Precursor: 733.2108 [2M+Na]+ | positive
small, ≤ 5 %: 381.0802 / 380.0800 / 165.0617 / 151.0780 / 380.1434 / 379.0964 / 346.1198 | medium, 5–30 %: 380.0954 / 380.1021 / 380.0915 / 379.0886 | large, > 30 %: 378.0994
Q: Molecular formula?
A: C16H19ClFN3O3
Q: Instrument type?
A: Bruker timsTOF Pro 2
Q: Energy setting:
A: 60 eV
Q: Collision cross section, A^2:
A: 255.5
